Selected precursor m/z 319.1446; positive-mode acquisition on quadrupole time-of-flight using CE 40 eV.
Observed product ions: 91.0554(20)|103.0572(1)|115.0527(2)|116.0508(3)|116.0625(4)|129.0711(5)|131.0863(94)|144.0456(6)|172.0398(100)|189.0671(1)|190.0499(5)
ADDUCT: [M+H]+
FORMULA: C20H18N2O2
FRAGMENTS: 172.0398 C10H6NO2+; 144.0456 C9H6NO+; 131.0863 C10H11+; 129.0711 C10H9+; 116.0625 C9H8+; 116.0508 C8H6N+; 91.0554 C7H7+
DIAGNOSTIC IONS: 91.0554 = benzyl/tropylium
RDBE: 13
NAME: N-(2-methyl-2,3-dihydro-1H-inden-1-yl)-4-oxo-1,4-dihydroquinoline-3-carboxamide
SMILES: CC1Cc2ccccc2C1NC(=O)c1c[nH]c2ccccc2c1=O
